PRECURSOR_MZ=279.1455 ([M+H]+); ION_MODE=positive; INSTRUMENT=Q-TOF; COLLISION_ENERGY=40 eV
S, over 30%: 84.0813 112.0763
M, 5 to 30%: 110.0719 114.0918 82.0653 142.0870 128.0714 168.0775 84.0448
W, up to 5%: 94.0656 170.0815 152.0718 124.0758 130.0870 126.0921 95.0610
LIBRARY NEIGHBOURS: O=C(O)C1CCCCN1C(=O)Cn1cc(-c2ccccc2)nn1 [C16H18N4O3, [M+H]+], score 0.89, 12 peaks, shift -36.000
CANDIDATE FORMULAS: C13H18N4O3 (+1.2 ppm), C13H26O2S2 (+2.9 ppm), C13H21ClF2N2 (+7.5 ppm); 13 CHNOPSFCl formulas within 10 ppm
FORMULA: C13H18N4O3
PRECURSOR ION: C13H19N4O3+
FRAGMENTS: 112.0763 C6H10NO+; 110.0719 C5H8N3+; 84.0813 C5H10N+
RDBE: 7
GROUPS: carboxylic acid, amide, piperidine
SMILES: O=C(O)C1CCCCN1C(=O)Cn1cc(C2CC2)nn1
